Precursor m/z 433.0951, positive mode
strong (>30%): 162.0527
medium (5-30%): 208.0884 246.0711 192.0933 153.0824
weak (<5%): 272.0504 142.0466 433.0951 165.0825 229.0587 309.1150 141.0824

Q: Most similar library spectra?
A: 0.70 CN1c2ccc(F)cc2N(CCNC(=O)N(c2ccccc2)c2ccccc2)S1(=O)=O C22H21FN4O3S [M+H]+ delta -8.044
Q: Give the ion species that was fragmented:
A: [M+H]+
Q: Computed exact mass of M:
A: 432.0879
Q: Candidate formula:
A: C17H16F4N4O3S
Q: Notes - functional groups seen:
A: aniline nitrogen, sulfonamide, urea, benzene ring, trifluoromethyl, aryl fluoride
Q: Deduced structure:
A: FC(F)(F)c1ccccc1NC(=O)NCCN1c2cc(F)ccc2N(C)S1(=O)=O
Q: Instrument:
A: Orbitrap ID-X
Q: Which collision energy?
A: 15% (normalized)
